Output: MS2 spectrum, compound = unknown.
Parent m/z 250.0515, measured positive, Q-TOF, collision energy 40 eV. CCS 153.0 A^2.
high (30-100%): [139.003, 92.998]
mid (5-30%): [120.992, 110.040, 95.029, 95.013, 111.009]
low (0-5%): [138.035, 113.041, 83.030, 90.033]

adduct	[M+H]+
formula	C12H8FNO4
name	5-[(3-fluorophenyl)carbamoyl]furan-3-carboxylic acid
smiles	O=C(O)c1coc(C(=O)Nc2cccc(F)c2)c1
